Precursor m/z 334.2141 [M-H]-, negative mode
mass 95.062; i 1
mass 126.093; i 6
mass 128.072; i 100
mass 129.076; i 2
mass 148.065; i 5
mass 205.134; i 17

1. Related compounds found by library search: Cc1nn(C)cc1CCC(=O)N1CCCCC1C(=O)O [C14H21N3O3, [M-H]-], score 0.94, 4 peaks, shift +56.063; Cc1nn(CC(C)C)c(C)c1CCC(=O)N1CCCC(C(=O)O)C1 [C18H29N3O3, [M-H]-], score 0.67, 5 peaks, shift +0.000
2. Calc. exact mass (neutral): 335.2209
3. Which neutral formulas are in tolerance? C18H29N3O3 (+1.4 ppm), C13H30ClN7O (+4.0 ppm), C11H26FN9O2 (+6.0 ppm); 16 CHNOPSFCl formulas within 10 ppm
4. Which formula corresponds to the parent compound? C18H29N3O3
5. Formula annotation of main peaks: 205.134 C12H17N2O-; 148.065 C8H8N2O-; 128.072 C6H10NO2-; 126.093 C7H12NO-
6. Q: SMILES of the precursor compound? Cc1nn(CC(C)C)c(C)c1CCC(=O)N1CCCCC1C(=O)O
7. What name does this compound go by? 1-{3-[3,5-dimethyl-1-(2-methylpropyl)-1H-pyrazol-4-yl]propanoyl}piperidine-2-carboxylic acid
8. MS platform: Bruker timsTOF Pro 2
9. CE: 40 eV
10. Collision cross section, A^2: 187.7
